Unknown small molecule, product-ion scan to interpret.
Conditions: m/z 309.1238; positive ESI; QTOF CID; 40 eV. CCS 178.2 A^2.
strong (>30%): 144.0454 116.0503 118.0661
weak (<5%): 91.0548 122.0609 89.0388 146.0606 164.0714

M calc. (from [M+H]+): 309.1238 - 1.0073 = 308.1165 Da
Within 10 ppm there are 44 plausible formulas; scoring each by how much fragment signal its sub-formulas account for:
C11H16N8OS -0.8 ppm, 99%
C18H16N2O3 +1.4 ppm, 99%
C15H17FN2O4 -2.3 ppm, 99%
C13H17ClN6O +4.2 ppm, 99%
C11H13FN8O2 +6.4 ppm, 100%
Tie-break: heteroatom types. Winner C18H16N2O3 (+1.4 ppm, RDBE 12); runner-up C11H13FN8O2 needs more element kinds.
Peak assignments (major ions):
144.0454 C9H6NO+, loss of C9H11NO2
122.0609 C7H8NO+, loss of C11H9NO2
118.0661 C8H8N+, loss of C10H9NO3
116.0503 C8H6N+, loss of C10H11NO3
91.0548 C7H7+, loss of C11H10N2O3; benzyl/tropylium
Bond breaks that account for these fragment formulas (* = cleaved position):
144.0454 *C(=O)c1ccc2cc[nH]c2c1
122.0609 *C(=O)Nc1ccc(*)cc1
118.0661 *c1ccc2cc[nH]c2c1
116.0503 *c1ccc2cc[nH]c2c1
This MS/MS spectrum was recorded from c12cc(C(=O)Nc3ccc(CCC(=O)O)cc3)ccc1cc[nH]2, which has the formula C18H16N2O3.
